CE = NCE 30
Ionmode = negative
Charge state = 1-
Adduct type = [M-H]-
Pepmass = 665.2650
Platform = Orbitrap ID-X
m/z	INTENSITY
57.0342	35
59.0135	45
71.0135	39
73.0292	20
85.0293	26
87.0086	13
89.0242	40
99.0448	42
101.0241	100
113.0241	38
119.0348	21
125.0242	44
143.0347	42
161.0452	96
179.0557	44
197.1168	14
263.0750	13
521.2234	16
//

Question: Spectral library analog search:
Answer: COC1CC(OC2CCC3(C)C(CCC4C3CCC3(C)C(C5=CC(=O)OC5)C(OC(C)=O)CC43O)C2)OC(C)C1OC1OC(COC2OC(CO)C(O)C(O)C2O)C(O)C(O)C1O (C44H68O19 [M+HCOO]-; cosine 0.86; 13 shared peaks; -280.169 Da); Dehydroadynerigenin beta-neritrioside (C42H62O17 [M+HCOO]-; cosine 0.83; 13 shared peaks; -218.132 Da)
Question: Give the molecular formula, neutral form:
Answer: C29H46O17
Question: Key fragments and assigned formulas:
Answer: 179.0557 C6H11O6-, 161.0452 C6H9O5-, 125.0242 C6H5O3-, 101.0241 C4H5O3-, 59.0135 C2H3O2-
Question: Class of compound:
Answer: Lipids and lipid-like molecules > Saccharolipids
Question: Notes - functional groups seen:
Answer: carboxylic acid, ester, alcohol, methoxy, glycoside
Question: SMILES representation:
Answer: C=CC(C)(CCC=C(C)C(=O)OC)OC1OC(COC(=O)CC(C)(O)CC(=O)O)C(OC2OC(CO)C(O)C(O)C2O)C(O)C1O
